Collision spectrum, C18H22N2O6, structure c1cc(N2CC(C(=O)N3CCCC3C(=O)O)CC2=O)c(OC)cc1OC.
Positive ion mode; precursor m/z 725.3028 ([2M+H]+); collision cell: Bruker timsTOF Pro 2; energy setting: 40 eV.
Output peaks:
strong (>30%): 109.0764 [C6H9N2+] 166.0868 [C9H12NO2+] 363.1556 [C18H23N2O6+]
medium (5-30%): 198.0761 [C9H12NO4+]
Ion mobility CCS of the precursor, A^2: 259.4
